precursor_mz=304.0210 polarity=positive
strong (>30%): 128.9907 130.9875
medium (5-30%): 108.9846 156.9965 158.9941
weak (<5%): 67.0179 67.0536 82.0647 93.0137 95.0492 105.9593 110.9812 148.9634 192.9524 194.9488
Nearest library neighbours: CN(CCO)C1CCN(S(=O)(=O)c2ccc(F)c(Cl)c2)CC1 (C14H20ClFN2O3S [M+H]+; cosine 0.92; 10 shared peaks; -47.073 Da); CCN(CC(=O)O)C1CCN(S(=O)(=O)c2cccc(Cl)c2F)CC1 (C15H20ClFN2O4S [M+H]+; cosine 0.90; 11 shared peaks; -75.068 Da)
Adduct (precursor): [M+H-NH3]+
Candidate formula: C12H14ClFN2O3S
Tentative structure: NC(=O)CC1(CNS(=O)(=O)c2cc(F)cc(Cl)c2)CC1
MS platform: Bruker timsTOF Pro 2
Energy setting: 40 eV
Collision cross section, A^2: 160.1
